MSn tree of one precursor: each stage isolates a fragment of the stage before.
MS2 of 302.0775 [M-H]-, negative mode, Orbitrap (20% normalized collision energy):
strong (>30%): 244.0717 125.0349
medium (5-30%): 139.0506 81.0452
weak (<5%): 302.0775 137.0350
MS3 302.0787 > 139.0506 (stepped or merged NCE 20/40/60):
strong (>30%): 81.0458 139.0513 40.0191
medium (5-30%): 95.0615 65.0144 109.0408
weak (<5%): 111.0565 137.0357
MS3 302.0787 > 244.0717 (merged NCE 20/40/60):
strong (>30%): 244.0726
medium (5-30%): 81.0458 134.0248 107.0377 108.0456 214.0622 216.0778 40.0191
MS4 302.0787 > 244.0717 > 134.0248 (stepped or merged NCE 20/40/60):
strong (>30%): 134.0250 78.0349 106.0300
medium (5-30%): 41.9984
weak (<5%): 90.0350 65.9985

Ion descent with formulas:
C14H12N3O5- -(C8H5NO3)-> C6H7N2O2-
C14H12N3O5- -(C2H2O2)-> C12H10N3O3- -(C5H6N2O)-> C7H4NO2-
Formula	C14H13N3O5
Smiles	Cc1cc(C(=O)OCC(=O)Nc2ccc3c(c2)OCO3)n[nH]1
